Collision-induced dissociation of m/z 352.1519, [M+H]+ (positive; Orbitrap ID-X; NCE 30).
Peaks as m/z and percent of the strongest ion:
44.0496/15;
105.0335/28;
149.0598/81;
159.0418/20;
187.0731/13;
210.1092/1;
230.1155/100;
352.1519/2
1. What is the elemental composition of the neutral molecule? C19H20F3NO2
2. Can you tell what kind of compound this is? Benzenoids > Benzene and substituted derivatives > Benzoic acids and derivatives
3. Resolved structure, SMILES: CC(Cc1cccc(C(F)(F)F)c1)NCCOC(=O)c1ccccc1
4. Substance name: benfluorex
